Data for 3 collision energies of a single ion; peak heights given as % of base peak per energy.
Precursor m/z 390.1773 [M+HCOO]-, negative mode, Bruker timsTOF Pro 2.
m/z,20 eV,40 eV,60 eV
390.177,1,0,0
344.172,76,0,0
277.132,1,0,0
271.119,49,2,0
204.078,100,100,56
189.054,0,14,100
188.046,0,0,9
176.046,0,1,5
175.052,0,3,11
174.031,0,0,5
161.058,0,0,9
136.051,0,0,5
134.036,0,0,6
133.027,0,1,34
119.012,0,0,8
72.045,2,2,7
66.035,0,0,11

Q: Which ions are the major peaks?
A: 344.172 C17H22N5O3-; 271.119 C14H15N4O2-; 204.078 C10H10N3O2-; 66.035 C4H4N-
Q: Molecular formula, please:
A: C17H23N5O3
Q: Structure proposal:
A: CNC(=O)CC1(O)CCCN(C(=O)c2cnn(C)c2-n2cccc2)C1
